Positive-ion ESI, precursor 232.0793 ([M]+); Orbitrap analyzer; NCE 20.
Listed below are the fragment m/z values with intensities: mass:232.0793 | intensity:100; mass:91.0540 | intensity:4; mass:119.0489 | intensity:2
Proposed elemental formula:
C13H14NOS+
Determine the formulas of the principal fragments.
91.0540 C7H7+
Functional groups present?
ketone, benzene ring, thiazole
Top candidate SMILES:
c1ccccc1C(=O)C[n+]1csc(C)c1C
Best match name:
Alagebrium
